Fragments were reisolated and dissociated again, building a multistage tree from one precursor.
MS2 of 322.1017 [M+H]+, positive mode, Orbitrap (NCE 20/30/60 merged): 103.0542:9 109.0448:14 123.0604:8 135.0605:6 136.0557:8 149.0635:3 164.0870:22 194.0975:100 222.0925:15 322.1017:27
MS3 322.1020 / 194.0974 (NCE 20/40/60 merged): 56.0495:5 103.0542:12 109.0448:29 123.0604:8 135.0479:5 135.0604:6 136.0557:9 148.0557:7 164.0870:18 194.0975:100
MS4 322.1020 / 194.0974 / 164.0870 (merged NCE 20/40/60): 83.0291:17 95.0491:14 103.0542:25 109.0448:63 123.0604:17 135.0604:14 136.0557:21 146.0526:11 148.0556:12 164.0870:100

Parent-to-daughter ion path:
C15H17FN3O2S+, minus C4H4N2OS gives C11H13FNO+, minus CH2O gives C10H11FN+
1. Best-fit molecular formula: C15H16FN3O2S
2. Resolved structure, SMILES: C1CN(CC(=O)Nc2nccs2)CC(c2cccc(F)c2)O1
